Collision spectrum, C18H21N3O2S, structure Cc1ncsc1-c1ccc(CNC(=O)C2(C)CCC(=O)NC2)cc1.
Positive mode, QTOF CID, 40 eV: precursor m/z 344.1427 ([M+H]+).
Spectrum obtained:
119.0492  0.09 <C8H7O+>
162.0919  0.08 <C10H12NO+>
188.0535  1.00 <C11H10NS+>
231.1495  0.15
CCS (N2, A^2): 178.2
